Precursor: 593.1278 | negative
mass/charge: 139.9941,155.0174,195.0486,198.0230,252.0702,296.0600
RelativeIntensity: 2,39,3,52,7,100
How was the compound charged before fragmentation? [2M-H]-
Which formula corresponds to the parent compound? C13H15NO5S
Main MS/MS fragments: 296.0600 C13H14NO5S-; 198.0230 C8H8NO3S-; 155.0174 C7H7O2S-
Total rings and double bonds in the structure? 7
Candidate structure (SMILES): CS(=O)(=O)c1ccc(C(=O)NCC2(C(=O)O)CC2)cc1
MS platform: Bruker timsTOF Pro 2
CE: 60 eV
Collision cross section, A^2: 224.8
